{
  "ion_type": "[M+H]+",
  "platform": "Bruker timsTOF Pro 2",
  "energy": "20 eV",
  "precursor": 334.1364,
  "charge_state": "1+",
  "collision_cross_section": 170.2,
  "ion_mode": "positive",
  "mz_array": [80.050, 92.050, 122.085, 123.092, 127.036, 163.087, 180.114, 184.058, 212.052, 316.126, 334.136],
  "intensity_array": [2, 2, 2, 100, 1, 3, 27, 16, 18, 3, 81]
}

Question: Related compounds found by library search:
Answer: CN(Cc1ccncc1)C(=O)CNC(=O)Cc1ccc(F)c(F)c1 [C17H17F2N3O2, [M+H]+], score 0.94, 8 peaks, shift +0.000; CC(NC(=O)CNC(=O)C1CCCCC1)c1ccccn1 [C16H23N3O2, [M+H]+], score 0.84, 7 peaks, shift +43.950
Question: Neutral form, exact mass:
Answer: 333.1289
Question: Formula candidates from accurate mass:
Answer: C9H19ClF3N7O (-0.1 ppm), C17H17F2N3O2 (+0.7 ppm), C10H22F2N3O5P (+7.8 ppm), C15H25ClNO3P (+9.2 ppm); 53 CHNOPSFCl formulas within 10 ppm
Question: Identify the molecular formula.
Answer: C17H17F2N3O2
Question: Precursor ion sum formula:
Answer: C17H18F2N3O2+
Question: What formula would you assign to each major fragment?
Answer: 212.052 C10H8F2NO2+; 184.058 C9H8F2NO+; 123.092 C7H11N2+
Question: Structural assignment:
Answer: C(=O)(Cc1c(F)cccc1F)NCC(=O)N(C)Cc1ccncc1
